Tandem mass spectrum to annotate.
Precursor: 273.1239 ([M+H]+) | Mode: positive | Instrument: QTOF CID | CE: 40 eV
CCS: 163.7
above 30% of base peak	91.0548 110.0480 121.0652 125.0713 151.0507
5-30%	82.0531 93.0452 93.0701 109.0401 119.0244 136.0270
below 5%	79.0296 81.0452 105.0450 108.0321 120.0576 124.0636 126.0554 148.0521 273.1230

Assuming [M+H]+, what neutral mass results? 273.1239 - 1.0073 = 272.1166 Da.
There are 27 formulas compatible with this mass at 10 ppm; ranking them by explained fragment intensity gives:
C15H16N2O3 +2.0 ppm, 100%
C9H17N6O2P +5.7 ppm, 100%
C8H13FN8O2 +7.6 ppm, 100%
Rather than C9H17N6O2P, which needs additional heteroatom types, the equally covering C15H16N2O3 is selected (+2.0 ppm, RDBE 9).
Top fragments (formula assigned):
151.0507 C7H7N2O2+, loss of C8H10O
136.0270 C6H4N2O2+, loss of C9H13O
125.0713 C6H9N2O+, loss of C9H8O2
121.0652 C8H9O+, loss of C7H8N2O2
110.0480 C5H6N2O+, loss of C10H11O2
109.0401 C5H5N2O+, loss of C10H12O2
93.0452 C5H5N2+, loss of C10H12O3
91.0548 C7H7+, loss of C8H10N2O3; benzyl/tropylium
82.0531 C4H6N2+, loss of C11H11O3
Structure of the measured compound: 2-(2-methoxyphenyl)-N-(6-methoxypyridin-3-yl)acetamide, C15H16N2O3, N(C(=O)Cc1ccccc1OC)c1ccc(OC)nc1.
